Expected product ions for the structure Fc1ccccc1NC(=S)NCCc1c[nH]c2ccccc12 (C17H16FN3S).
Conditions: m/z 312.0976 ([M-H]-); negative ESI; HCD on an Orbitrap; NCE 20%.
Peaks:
135.0365 100; 57.9754 26 <CNS->; 149.0180 15 <C7H5N2S->; 159.0929 12 <C10H11N2->; 110.0412 8 <C6H5FN->; 292.0924 5 <C17H14N3S->; 312.0987 3 <C17H15FN3S->; 278.1106 3
